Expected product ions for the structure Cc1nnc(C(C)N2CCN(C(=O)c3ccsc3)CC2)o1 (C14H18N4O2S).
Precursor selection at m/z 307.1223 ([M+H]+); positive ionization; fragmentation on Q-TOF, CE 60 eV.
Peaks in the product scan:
(110.9896, 100) [C5H3OS+]
(82.9950, 14) [C4H3S+]
(180.0478, 8) [C9H10NOS+]
CCS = 172.1
